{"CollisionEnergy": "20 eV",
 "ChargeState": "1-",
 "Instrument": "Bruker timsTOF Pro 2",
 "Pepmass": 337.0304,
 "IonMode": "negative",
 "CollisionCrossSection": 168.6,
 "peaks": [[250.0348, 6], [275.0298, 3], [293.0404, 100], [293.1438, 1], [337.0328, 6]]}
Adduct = [M-H]-
Fragments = 293.0404 C13H10FN2O3S-, 250.0348 C12H9FNO2S-
Neutral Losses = CO2 (carbon dioxide) to 293.0404
Formula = C14H11FN2O5S
Rdbe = 10
Groups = carboxylic acid; amide; aniline nitrogen; sulfonamide; benzene ring; aryl fluoride
Smiles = NC(=O)c1ccccc1NS(=O)(=O)c1ccc(C(=O)O)c(F)c1
